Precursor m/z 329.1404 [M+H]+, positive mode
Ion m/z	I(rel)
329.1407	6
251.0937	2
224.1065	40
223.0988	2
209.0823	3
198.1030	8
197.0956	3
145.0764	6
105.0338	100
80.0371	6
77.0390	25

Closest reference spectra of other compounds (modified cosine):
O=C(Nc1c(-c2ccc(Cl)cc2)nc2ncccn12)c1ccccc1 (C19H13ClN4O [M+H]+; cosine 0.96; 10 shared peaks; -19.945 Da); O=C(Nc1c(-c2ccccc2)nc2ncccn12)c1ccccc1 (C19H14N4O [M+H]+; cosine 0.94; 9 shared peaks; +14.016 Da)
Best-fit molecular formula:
C20H16N4O
Product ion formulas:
105.0338 C7H5O+, 77.0390 C6H5+
SMILES:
Cc1ccc(-c2nc3ncccn3c2NC(=O)c2ccccc2)cc1
Instrument:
Bruker timsTOF Pro 2
Energy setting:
40 eV
Collision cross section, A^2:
180.8
